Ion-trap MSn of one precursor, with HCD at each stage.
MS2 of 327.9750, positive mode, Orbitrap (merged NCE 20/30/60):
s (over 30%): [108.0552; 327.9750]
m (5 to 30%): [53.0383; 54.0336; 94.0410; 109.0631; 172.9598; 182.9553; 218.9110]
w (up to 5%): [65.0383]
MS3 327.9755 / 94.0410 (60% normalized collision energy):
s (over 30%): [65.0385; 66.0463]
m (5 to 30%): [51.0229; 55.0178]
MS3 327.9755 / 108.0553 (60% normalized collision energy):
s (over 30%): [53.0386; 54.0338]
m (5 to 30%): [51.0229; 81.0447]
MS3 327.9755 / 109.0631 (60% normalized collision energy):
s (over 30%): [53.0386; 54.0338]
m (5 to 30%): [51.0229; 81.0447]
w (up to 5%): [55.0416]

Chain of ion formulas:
C11H11BrN3O2S+, minus C6H5BrO2S gives C5H6N3+
C11H11BrN3O2S+, minus C6H4BrO2S gives C5H7N3+
ADDUCT	[M+H]+
FORMULA	C11H10BrN3O2S
SMILES	O=S(=O)(NCc1cccnn1)c1ccccc1Br
